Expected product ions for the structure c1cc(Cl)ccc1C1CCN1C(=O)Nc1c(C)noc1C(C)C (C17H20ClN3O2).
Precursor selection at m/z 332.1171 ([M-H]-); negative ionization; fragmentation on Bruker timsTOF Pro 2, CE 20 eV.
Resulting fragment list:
MZ 98.0612 INT 8
MZ 111.0001 INT 10
MZ 123.0555 INT 6
MZ 124.0281 INT 2
MZ 125.0723 INT 5
MZ 126.0562 INT 100
MZ 138.0800 INT 27
MZ 150.1039 INT 11
MZ 153.0663 INT 37
MZ 166.0439 INT 12
MZ 166.0743 INT 61
MZ 194.0368 INT 4
MZ 194.0909 INT 3
MZ 263.0564 INT 3
MZ 332.1156 INT 29
